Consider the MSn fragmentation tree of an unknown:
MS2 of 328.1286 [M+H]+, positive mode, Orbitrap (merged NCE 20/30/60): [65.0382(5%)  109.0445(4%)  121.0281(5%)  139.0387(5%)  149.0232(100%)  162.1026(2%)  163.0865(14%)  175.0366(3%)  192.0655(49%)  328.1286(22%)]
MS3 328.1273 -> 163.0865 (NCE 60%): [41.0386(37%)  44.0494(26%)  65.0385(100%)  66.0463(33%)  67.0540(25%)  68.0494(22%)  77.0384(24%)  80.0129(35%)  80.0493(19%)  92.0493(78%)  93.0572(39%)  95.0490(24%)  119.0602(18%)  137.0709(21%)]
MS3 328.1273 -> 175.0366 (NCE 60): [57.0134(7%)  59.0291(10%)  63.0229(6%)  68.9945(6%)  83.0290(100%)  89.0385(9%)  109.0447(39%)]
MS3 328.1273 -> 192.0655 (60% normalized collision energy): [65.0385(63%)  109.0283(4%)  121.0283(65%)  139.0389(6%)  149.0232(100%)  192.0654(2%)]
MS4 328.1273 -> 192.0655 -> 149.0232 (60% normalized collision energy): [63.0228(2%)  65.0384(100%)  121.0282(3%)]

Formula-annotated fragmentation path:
C17H18N3O4+ -(C8H7NO3)-> C9H11N2O+
C17H18N3O4+ -(C9H13O2)-> C8H5N3O2+
C17H18N3O4+ -(C7H8N2O)-> C10H10NO3+ -(C2H5N)-> C8H5O3+
{"formula": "C17H17N3O4", "smiles": "c1(C2CC2)ccc(=O)n(CCNC(=O)c2ccc3c(c2)OCO3)n1"}
